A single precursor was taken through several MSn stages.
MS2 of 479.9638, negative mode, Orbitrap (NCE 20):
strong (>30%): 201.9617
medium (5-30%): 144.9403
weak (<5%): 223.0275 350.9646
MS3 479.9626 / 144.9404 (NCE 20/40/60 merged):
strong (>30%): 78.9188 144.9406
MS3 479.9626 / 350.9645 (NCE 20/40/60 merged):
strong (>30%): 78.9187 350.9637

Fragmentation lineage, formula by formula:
C18H13BrCl2N5O2-, minus C15H11Cl2N3O2 gives C3H2BrN2-
C18H13BrCl2N5O2-, minus C5H4ClNO gives C13H9BrClN4O-
Name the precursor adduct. [M-H]-
Which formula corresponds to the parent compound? C18H14BrCl2N5O2
Annotated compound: Chlorantraniliprole
What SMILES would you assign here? CNC(=O)c1cc(Cl)cc(C)c1NC(=O)c1cc(Br)nn1-c1ncccc1Cl
